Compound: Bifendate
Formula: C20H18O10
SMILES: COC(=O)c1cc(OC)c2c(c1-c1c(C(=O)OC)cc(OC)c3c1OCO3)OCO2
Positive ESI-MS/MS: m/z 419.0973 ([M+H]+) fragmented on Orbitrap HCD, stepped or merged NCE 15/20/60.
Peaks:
mz = [45.033,199.039,225.018,227.034,229.049,255.028,257.044,283.024,285.039,301.034,313.034,313.070,328.057,343.080,355.044,387.071];
intensity = [7,11,6,25,7,33,15,43,7,15,48,6,19,58,25,100];
